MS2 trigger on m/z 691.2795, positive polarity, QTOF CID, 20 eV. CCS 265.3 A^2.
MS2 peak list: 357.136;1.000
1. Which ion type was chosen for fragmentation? [2M+Na]+
2. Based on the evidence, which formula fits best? C16H22N4O2S
